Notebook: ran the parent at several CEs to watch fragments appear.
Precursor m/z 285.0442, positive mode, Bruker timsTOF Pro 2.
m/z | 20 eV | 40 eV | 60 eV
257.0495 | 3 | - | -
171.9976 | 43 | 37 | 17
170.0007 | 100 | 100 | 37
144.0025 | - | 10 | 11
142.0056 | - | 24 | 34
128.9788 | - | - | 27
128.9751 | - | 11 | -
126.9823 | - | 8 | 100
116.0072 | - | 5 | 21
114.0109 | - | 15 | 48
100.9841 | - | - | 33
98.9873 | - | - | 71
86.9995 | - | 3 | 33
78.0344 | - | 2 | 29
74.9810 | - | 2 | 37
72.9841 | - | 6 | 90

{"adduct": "[M+H-NH3]+", "fragments": "170.0007 C7H5ClNO2+; 142.0056 C6H5ClNO+; 114.0109 C5H5ClN+; 78.0344 C5H4N+", "formula": "C12H13ClFN3O3", "name": "(2S,4R)-1-(5-chloro-6-methoxypyridine-3-carbonyl)-4-fluoropyrrolidine-2-carboxamide", "smiles": "COc1ncc(C(=O)N2CC(F)CC2C(N)=O)cc1Cl"}
